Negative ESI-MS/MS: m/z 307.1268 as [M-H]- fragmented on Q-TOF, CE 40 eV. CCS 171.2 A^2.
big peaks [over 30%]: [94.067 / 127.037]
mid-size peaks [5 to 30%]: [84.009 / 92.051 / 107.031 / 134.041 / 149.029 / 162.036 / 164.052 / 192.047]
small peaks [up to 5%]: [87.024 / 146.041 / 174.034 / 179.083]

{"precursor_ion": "C16H17F2N2O2-", "formula": "C16H18F2N2O2", "rdbe": "8", "smiles": "N#CC1(C(=O)NCC(O)Cc2ccc(F)cc2F)CCCC1"}
